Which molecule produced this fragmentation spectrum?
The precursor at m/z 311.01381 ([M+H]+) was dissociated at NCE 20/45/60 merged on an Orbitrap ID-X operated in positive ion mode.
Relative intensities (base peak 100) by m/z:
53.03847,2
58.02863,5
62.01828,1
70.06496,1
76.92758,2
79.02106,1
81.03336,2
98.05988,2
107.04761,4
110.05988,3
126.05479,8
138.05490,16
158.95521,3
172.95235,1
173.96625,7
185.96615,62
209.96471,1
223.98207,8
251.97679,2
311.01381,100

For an [M+H]+ ion, the uncharged species has mass 311.01381 - 1.0073 = 310.0065 Da.
The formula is C11H11BrN4O2 (0.0 ppm, RDBE 8).
My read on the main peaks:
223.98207 C8H7BrN3+, loss of C3H5NO2
185.96615 C5H5BrN3+, loss of C6H7NO2
173.96625 C4H5BrN3+, loss of C7H7NO2
138.05490 C7H8NO2+, loss of C4H4BrN3
126.05479 C6H8NO2+, loss of C5H4BrN3
107.04761 C5H5N3+, loss of C6H7BrNO2
58.02863 C2H4NO+, loss of C9H8BrN3O
Substructure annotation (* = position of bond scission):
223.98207 *C1CN(c2ncc(Br)cn2)CC1*
173.96625 *N(*)c1ncc(Br)cn1
138.05490 *CC1C(=O)N(C)C(=O)C1C*
Record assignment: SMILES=CN1C(=O)C2CN(c3ncc(Br)cn3)CC2C1=O; formula=C11H11BrN4O2
